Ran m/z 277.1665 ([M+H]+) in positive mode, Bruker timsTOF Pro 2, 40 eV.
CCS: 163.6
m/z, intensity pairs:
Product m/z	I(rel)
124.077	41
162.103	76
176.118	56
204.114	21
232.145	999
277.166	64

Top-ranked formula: C14H20N4O2. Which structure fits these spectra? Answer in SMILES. c1(C2CC2)nc(C)cc(N2CCCC(O)(C(N)=O)C2)n1. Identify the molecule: 1-(2-cyclopropyl-6-methylpyrimidin-4-yl)-3-hydroxypiperidine-3-carboxamide.
